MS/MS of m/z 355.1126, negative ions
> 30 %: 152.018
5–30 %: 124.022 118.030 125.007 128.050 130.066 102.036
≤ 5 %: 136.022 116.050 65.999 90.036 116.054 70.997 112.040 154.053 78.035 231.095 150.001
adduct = [M-H]-
formula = C19H20N2O3S
fragments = 152.018 C7H6NOS-; 136.022 C7H6NS-; 130.066 C9H8N-; 128.050 C9H6N-; 125.007 C6H5OS-; 124.022 C6H6NS-; 116.050 C8H6N-
name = ethyl 2-[2-(1H-indol-3-yl)acetamido]-4,5-dimethylthiophene-3-carboxylate
smiles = CCOC(=O)c1c(NC(=O)Cc2c[nH]c3ccccc23)sc(C)c1C
instrument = Bruker timsTOF Pro 2
collision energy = 60 eV
ccs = 181.7
